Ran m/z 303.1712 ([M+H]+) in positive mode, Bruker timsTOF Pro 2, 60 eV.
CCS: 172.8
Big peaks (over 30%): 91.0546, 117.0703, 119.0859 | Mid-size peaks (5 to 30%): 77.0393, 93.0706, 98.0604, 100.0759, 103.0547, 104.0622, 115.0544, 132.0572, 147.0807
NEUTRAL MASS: 302.1630
PRECURSOR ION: C17H23N2O3+
FRAGMENTS: 119.0859 C9H11+, 117.0703 C9H9+, 91.0546 C7H7+
DIAGNOSTIC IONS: 91.0546 = benzyl/tropylium; 77.0393 = phenyl
FORMULA: C17H22N2O3
RDBE: 8
GROUPS: amide; benzene ring; pyrrolidine
SMILES: CNC(=O)C1CCN(C(=O)C2CCc3cc(C)ccc3O2)C1
